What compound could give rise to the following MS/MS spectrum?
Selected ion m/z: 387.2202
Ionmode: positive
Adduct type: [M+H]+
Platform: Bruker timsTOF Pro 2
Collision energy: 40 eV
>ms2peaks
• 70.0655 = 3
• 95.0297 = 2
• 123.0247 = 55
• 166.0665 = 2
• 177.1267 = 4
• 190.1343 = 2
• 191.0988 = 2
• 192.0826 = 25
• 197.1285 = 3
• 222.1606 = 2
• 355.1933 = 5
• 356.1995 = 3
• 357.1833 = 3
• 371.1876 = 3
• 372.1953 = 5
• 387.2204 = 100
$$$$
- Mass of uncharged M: 386.2118
- Composition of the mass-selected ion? C21H28FN4O2+
- Peak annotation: 372.1953 C20H25FN4O2+, 371.1876 C20H24FN4O2+, 355.1933 C20H24FN4O+, 192.0826 C11H11FNO+, 123.0247 C7H4FO+
- Which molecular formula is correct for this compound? C21H27FN4O2
- Propose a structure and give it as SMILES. COCc1cc(N2CCN(C(=O)c3ccc(F)cc3)CC2)nc(C(C)(C)C)n1
- Library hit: 2-tert-butyl-4-[4-(4-fluorobenzoyl)piperazin-1-yl]-6-(methoxymethyl)pyrimidine
